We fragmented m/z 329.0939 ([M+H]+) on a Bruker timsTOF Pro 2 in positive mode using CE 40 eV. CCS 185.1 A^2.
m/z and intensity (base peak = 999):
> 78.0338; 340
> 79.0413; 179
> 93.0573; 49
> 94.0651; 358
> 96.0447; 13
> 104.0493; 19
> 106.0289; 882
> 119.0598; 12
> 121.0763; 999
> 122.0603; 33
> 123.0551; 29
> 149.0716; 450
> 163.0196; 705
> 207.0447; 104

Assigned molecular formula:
C17H13FN2O4
What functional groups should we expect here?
ester; amide; benzene ring; pyridine; furan; aryl fluoride
Title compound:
2-[(pyridin-4-yl)formamido]ethyl 5-fluoro-1-benzofuran-2-carboxylate
Output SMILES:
c1cc(C(=O)NCCOC(=O)c2cc3cc(F)ccc3o2)ccn1
